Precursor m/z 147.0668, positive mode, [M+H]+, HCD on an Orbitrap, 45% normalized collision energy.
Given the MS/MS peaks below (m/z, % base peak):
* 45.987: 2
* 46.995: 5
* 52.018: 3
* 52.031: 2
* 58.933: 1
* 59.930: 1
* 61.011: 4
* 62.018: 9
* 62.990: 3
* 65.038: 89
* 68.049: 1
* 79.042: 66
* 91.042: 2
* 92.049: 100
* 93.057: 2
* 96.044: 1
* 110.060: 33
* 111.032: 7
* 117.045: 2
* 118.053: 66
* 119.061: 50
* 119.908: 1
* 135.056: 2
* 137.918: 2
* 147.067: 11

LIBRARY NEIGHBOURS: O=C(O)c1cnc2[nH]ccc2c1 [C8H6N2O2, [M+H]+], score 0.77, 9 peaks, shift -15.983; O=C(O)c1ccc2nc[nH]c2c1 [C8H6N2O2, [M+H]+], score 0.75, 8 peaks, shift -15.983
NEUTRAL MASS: 146.0592
FORMULA: C7H6N4
